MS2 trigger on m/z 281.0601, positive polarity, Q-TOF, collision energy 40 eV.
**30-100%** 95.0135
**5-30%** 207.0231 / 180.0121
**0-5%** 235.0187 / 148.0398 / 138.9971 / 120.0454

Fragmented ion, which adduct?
[M+H]+
Q: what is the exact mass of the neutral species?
280.0518
Parent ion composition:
C12H13N2O4S+
Annotated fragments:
207.0231 C9H7N2O2S+, 95.0135 C5H3O2+
Note: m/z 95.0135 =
C5H3O2+
Determine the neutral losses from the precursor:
C3H6O2 (C3H6O2 (methyl acetate or propionic acid)) to 207.0231
Chemical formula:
C12H12N2O4S
Unsaturation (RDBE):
8
Anyone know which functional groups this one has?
ester; amide; furan; thiazole
Any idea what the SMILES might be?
O(CC)C(=O)Cc1csc(NC(=O)c2ccco2)n1
